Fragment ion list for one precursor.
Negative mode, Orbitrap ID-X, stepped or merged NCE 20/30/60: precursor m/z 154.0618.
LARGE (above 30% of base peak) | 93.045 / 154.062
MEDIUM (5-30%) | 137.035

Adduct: [M-H]-
Neutral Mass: 155.0695
Precursor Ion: C6H8N3O2-
Fragments: 137.035 C6H5N2O2-; 93.045 C5H5N2-
Formula: C6H9N3O2
Class: Organic acids and derivatives > Carboxylic acids and derivatives > Amino acids, peptides, and analogues
Np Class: Amino acids and Peptides / Small peptides
Smiles: NC(Cc1cnc[nH]1)C(=O)O
Name: L-histidine
Reported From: Caenorhabditis elegans, Phaseolus vulgaris, Trigonella foenum-graecum and 13 more
